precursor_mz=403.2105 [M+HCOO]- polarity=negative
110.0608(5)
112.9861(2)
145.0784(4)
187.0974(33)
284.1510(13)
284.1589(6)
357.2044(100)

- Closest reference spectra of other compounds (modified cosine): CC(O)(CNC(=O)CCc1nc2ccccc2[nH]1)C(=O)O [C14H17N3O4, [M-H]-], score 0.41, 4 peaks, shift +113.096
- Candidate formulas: C13H29F3N6S (-1.0 ppm), C18H26N6O2 (+1.6 ppm), C23H31FS (-2.1 ppm), C26H27F (+7.3 ppm), C15H30N6O2S (-7.8 ppm); 41 CHNOPSFCl formulas within 10 ppm
- Identify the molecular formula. C18H26N6O2
- Precursor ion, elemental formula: C19H27N6O4-
- Which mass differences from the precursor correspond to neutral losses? CH2O2 (formic acid from the adduct) to 357.2044
- SMILES: CNC(=O)CC1(O)CCCN(Cc2nnnn2-c2c(C)cccc2C)C1
- MS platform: Bruker timsTOF Pro 2
- Collision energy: 20 eV
- Collision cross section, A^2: 189.2
